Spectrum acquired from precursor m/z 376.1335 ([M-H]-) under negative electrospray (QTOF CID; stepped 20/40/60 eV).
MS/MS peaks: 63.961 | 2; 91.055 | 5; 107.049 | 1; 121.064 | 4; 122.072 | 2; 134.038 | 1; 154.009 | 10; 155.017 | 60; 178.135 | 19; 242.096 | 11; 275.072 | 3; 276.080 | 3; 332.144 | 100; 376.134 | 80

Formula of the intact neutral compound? C18H23N3O4S
Give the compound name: 5-{[5-cyclopropyl-1-(2-methylpropyl)-1H-pyrazol-4-yl]sulfamoyl}-2-methylbenzoic acid
Annotation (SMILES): Cc1ccc(S(=O)(=O)Nc2cnn(CC(C)C)c2C2CC2)cc1C(=O)O
